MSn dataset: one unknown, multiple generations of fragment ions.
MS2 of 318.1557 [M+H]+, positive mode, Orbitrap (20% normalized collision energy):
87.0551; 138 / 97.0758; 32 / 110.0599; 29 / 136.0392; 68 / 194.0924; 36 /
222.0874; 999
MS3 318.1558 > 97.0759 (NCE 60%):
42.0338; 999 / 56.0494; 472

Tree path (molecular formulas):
C15H20N5O3+ -(C10H11N3O3)-> C5H9N2+
{"formula": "C15H19N5O3", "smiles": "Cc1cc(C)n(C(CNC(=O)N2CCNC2=O)c2ccco2)n1"}
